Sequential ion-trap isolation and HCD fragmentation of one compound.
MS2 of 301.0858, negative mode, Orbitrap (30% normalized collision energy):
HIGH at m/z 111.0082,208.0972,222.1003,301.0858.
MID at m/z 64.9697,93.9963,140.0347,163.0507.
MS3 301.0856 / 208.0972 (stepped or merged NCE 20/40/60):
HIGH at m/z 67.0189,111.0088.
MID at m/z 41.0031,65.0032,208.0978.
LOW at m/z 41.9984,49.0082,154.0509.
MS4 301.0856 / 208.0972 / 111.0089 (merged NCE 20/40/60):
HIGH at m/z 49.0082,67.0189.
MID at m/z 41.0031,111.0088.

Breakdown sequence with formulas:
C12H17N2O5S-, minus CH3NO2S gives C11H14NO3-
1. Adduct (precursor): [M-H]-
2. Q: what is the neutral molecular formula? C12H18N2O5S
3. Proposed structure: CCC1COCCN1C(=O)c1coc(S(=O)(=O)NC)c1
